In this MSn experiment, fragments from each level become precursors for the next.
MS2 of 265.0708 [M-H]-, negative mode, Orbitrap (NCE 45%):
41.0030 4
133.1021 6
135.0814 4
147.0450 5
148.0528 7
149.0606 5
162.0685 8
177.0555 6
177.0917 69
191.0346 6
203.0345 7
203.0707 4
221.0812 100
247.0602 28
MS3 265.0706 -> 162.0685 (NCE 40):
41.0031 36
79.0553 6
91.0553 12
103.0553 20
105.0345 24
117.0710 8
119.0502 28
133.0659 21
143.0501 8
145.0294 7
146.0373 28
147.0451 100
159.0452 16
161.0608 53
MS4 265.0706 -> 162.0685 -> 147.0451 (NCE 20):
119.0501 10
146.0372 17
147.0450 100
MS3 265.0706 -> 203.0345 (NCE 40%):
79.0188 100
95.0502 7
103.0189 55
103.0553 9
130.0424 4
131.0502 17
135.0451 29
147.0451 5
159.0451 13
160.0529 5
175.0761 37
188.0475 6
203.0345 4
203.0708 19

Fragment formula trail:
C13H13O6- -(C3H3O4)-> C10H10O2- -(CH3)-> C9H7O2-
C13H13O6- -(C2H6O2)-> C11H7O4-
Q: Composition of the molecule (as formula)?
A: C13H14O6
Q: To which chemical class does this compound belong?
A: Benzene and substituted derivatives / Benzoic acids and derivatives
Q: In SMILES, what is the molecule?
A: O=C(O)c1c(O)c(C)c2c(c1O)C(=O)OC(C)C2C
Q: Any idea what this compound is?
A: Dihydrocitrinone
Q: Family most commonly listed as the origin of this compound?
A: Trichocomaceae
